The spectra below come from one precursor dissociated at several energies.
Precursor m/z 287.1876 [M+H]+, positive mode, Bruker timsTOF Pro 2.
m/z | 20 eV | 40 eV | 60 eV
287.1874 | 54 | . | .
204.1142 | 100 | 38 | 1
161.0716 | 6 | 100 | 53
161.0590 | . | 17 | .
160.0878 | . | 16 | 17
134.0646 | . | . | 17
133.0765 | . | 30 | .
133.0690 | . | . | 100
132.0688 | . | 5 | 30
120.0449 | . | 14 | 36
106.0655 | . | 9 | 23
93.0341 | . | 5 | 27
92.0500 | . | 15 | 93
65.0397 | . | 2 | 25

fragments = 204.1142 C11H14N3O+; 161.0716 C9H9N2O+; 161.0590 C8H7N3O+; 160.0878 C9H10N3+; 133.0765 C8H9N2+; 132.0688 C8H8N2+; 120.0449 C7H6NO+; 106.0655 C7H8N+
formula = C16H22N4O
smiles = Cc1ncc(C(=O)NCCN2CC=CCC2)c(C2CC2)n1
